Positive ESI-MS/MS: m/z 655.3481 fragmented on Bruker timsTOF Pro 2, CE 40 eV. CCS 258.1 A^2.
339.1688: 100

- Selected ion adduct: [2M+Na]+
- Composition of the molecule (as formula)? C18H24N2O3
